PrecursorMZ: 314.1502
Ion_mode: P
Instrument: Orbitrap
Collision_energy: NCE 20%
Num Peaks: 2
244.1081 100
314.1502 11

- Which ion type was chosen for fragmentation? [M+H]+
- Candidate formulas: C8H21FN7O3P (+0.5 ppm), C17H19N3O3 (+0.9 ppm), C15H21F2N3S (+1.6 ppm), C9H23N5O5S (+3.0 ppm), C12H20ClN7O (+3.6 ppm); 17 CHNOPSFCl formulas within 5 ppm
- Formula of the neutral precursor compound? C17H19N3O3
- SMILES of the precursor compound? COc1cc(NC(=O)c2cccnc2)ccc1NC(=O)C(C)C
